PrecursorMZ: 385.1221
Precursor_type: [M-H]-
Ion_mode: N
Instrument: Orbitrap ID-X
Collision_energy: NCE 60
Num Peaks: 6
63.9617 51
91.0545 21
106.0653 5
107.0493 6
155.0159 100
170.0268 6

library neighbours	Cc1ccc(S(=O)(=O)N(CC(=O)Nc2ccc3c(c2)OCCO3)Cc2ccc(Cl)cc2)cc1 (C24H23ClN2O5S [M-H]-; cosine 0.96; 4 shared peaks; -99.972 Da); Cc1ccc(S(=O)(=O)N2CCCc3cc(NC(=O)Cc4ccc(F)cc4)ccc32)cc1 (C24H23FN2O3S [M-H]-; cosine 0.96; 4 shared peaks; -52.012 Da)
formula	C20H22N2O4S
class	Carboxylic acids and derivatives / Amino acids, peptides, and analogues
groups	ester, sulfonamide, benzene ring, indole
smiles	CCOC(=O)C(Cc1c[nH]c2ccccc12)NS(=O)(=O)c1ccc(C)cc1
